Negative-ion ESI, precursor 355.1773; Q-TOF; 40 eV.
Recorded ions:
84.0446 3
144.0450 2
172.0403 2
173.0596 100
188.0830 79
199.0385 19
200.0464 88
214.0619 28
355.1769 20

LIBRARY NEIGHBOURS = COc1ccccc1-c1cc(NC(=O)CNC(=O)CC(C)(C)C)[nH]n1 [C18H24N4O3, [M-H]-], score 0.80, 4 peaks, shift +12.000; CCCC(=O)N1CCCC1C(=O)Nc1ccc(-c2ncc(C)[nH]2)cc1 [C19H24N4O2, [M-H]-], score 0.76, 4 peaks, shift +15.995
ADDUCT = [M-H]-
FORMULA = C19H24N4O3
FRAGMENTS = 214.0619 C11H8N3O2-; 200.0464 C10H6N3O2-; 188.0830 C10H10N3O-
GROUPS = amide; lactam; methoxy; benzene ring; pyrazole
SMILES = COc1ccccc1-c1cc(NC(=O)C(C(C)C)N2CCCC2=O)n[nH]1
